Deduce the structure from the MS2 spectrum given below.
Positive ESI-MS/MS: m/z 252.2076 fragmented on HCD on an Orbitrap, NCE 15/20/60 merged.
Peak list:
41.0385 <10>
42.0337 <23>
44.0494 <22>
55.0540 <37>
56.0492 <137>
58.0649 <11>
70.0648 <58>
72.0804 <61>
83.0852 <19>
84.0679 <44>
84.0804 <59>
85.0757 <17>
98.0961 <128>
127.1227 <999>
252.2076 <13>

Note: [M+H]+ assumed; M = 252.2076 - 1.0073 = 251.2003 Da.
Searched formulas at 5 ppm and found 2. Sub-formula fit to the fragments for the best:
C14H25N3O +2.2 ppm, 100%
C11H26FN3O2 -2.3 ppm, 6%
The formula C14H25N3O best accounts for the observed fragments, at +2.2 ppm and RDBE 4.
Key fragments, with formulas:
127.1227 C7H15N2+, loss of C7H11NO
98.0961 C6H12N+, loss of C8H14N2O
84.0804 C5H10N+, loss of C9H16N2O
84.0679 C4H8N2+, loss of C10H18NO
72.0804 C4H10N+, loss of C10H16N2O
70.0648 C4H8N+, loss of C10H18N2O
56.0492 C3H6N+, loss of C11H20N2O
55.0540 C4H7+, loss of C10H19N3O
Pretty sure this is C1CN(C(=O)NC2CCCCC2)CCN1C1CC1 - formula checks out as C14H25N3O.
